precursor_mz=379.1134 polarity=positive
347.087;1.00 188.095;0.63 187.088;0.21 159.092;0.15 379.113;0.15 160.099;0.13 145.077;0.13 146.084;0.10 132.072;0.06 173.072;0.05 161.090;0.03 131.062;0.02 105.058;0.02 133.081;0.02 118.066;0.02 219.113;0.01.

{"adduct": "[M+H]+", "formula": "C18H19FN2O4S", "fragments": "347.087 C17H16FN2O3S+; 188.095 C11H12N2O+; 160.099 C10H12N2+", "neutral_losses": "CH4O (methanol) to 347.087", "smiles": "COCCN1C(=O)CCc2cc(NS(=O)(=O)c3ccccc3F)ccc21", "name": "2-fluoro-N-[1-(2-methoxyethyl)-2-oxo-1,2,3,4-tetrahydroquinolin-6-yl]benzene-1-sulfonamide", "instrument": "Bruker timsTOF Pro 2", "collision_energy": "20/40/60 eV combined", "ccs": "189.0"}
